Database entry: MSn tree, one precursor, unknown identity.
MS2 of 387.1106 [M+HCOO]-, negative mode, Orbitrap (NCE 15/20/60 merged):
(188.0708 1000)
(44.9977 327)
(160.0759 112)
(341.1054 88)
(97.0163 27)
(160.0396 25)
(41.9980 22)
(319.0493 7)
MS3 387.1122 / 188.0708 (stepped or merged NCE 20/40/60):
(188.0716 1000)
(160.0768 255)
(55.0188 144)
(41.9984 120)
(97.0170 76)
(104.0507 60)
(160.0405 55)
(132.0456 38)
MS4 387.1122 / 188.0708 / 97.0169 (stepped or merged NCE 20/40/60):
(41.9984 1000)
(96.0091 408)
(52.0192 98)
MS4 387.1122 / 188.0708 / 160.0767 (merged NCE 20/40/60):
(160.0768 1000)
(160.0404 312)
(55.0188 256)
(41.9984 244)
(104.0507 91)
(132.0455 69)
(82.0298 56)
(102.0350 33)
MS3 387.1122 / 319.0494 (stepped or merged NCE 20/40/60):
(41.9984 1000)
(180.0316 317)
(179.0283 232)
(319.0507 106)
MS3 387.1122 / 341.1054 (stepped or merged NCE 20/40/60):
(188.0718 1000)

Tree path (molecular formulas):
C20H20ClN2O4-, minus C9H10ClNO2 gives C11H10NO2-, minus C7H7 gives C4H3NO2-
C20H20ClN2O4-, minus C9H10ClNO2 gives C11H10NO2-, minus CO gives C10H10NO-
C20H20ClN2O4-, minus CH2O2 gives C19H18ClN2O2-
{"formula": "C19H19ClN2O2", "smiles": "c1ccc(Cl)c(C)c1N1CC(C(=O)NCc2ccccc2)CC1=O"}
